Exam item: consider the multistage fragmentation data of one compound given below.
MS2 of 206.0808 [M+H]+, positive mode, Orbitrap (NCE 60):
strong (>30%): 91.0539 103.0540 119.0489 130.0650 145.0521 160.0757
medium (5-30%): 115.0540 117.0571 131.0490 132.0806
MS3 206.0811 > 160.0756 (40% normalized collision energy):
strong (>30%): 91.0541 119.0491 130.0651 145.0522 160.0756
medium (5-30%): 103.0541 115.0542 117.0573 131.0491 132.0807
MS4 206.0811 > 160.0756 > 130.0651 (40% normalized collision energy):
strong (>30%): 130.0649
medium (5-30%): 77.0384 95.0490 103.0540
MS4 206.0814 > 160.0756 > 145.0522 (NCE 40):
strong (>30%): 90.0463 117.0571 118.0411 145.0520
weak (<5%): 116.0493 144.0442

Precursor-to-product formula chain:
C11H12NO3+ -(CH2O2)-> C10H10NO+ -(CH2O)-> C9H8N+
C11H12NO3+ -(CH2O2)-> C10H10NO+ -(CH3)-> C9H7NO+
{"formula": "C11H11NO3", "smiles": "O=C(O)CN1CCc2ccccc2C1=O"}
